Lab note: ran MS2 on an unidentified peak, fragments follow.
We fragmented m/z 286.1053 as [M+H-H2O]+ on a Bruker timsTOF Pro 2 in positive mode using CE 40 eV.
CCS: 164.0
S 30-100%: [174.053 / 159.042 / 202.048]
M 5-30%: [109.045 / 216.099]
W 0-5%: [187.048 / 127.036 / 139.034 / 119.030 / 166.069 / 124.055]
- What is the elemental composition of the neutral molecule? C14H16F3NO3
- Compound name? 2,2-dimethyl-3-{[2-methyl-5-(trifluoromethyl)phenyl]carbamoyl}propanoic acid
- Structure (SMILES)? Cc1ccc(C(F)(F)F)cc1NC(=O)CC(C)(C)C(=O)O
